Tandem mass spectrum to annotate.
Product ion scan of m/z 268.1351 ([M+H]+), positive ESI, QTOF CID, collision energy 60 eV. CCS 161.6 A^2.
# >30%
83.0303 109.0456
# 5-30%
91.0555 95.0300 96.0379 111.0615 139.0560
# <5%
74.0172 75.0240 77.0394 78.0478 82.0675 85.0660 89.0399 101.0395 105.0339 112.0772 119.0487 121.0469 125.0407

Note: [M+H]+ assumed; M = 268.1351 - 1.0073 = 267.1278 Da.
Neutral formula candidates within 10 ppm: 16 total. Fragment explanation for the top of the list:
C11H19F2NO4 -1.5 ppm, 98%
C14H18FNO3 +2.8 ppm, 99%
C12H15F2N5 -6.5 ppm, 94%
C7H15F2N7O2 +8.6 ppm, 99%
No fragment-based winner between C14H18FNO3 and C7H15F2N7O2; C14H18FNO3 is assigned (+2.8 ppm, RDBE 6).
The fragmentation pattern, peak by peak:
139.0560 C8H8FO+, loss of C6H11NO2
111.0615 C7H8F+, loss of C7H11NO3
109.0456 C7H6F+, loss of C7H13NO3; fluorobenzyl
96.0379 C6H5F+, loss of C8H14NO3
95.0300 C6H4F+, loss of C8H15NO3
83.0303 C5H4F+, loss of C9H15NO3
Best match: 2-(2-fluoro-5-methylphenoxy)-N-[(oxolan-2-yl)methyl]acetamide (C14H18FNO3), SMILES Cc1ccc(F)c(OCC(=O)NCC2CCCO2)c1
